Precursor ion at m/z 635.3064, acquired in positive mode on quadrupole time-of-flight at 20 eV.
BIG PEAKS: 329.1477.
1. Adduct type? [2M+Na]+
2. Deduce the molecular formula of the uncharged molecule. C16H22N2O4
3. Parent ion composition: C32H44N4NaO8+
4. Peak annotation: 329.1477 C16H22N2NaO4+
